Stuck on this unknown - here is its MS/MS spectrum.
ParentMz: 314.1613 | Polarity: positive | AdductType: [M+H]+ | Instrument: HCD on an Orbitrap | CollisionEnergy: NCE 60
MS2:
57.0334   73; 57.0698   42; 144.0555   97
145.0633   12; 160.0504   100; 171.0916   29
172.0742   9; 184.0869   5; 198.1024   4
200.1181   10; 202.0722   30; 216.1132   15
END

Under [M+H]+, neutral M equals 314.1613 - 1.0073 = 313.1540 Da.
My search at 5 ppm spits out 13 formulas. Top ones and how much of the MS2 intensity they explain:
C8H21ClFN9O -0.4 ppm, 38%
C16H19N5O2 +0.5 ppm, 100%
C11H19F4N5O +4.6 ppm, 39%
Record: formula C16H19N5O2; mass accuracy +0.5 ppm; RDBE 10; chosen by fragment support.
Here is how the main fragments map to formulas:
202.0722 C9H8N5O+, loss of C7H12O
172.0742 C9H8N4+, loss of C7H12NO2
171.0916 C11H11N2+, loss of C5H9N3O2
57.0698 C4H9+, loss of C12H11N5O2; butyl cation
57.0334 C3H5O+, loss of C13H15N5O
Putative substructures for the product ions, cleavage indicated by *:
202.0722 *Nc1nonc1-c1nc2ccccc2n1*
171.0916 *c1nc2ccccc2n1CC(C)C
57.0698 *CC(C)C
57.0334 *C(=O)CC
It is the C16H19N5O2 compound drawn as CCC(=O)Nc1nonc1-c1nc2ccccc2n1CC(C)C.
